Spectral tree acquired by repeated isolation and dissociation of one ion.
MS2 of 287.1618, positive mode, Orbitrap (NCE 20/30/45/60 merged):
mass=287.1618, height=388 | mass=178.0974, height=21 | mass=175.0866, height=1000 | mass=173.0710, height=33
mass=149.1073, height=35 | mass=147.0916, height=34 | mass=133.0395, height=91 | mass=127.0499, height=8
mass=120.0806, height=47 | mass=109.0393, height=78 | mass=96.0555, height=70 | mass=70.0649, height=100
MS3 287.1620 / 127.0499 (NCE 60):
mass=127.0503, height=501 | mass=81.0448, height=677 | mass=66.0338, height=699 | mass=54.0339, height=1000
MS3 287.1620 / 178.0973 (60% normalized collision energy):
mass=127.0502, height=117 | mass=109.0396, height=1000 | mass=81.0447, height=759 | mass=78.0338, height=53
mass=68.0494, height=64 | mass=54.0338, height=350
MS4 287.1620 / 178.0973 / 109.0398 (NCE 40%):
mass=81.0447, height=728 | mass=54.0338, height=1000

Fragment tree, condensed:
C14H19N6O+, minus C5H7N3 gives C9H12N3O+
Adduct	[M+H]+
Formula	C14H18N6O
Smiles	Cn1ncc(CNC(=O)c2ccc(N3CCCC3)nc2)n1
